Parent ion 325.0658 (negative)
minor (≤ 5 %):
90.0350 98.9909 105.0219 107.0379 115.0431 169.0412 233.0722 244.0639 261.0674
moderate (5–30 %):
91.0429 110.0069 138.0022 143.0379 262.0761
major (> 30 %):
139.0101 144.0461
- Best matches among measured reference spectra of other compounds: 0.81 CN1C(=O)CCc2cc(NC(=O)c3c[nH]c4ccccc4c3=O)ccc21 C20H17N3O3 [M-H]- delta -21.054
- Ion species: [M-H]-
- Write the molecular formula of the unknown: C17H14N2O3S
- Output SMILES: CS(=O)c1cccc(NC(=O)c2c[nH]c3ccccc3c2=O)c1
- Instrument: Bruker timsTOF Pro 2
- Energy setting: 60 eV
- CCS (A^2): 177.1
